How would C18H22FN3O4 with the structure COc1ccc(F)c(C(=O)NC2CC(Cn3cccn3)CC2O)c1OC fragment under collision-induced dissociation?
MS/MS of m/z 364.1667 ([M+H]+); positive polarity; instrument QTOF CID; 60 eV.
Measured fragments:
69.0450(13) "C3H5N2+"
77.0387(23) "C6H5+"
79.0543(24) "C6H7+"
83.0294(2)
94.0215(2) "C6H3F+"
95.0292(5) "C6H4F+"
110.0168(6)
111.0241(3) "C6H4FO+"
112.0320(4)
122.0166(4)
137.0033(3) "C7H2FO2+"
138.0117(12)
139.0195(72) "C7H4FO2+"
140.0274(100)
167.0146(5) "C8H4FO3+"
168.0223(38)
183.0458(36) "C9H8FO3+"
CCS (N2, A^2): 178.2
